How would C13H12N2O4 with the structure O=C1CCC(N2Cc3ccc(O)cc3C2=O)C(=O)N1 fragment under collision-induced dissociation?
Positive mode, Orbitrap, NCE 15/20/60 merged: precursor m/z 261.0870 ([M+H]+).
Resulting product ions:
strong (>30%): 150.0548
medium (5-30%): 84.0442 107.0490 132.0444 160.0757 188.0706 261.0867
weak (<5%): 216.0657 233.0921
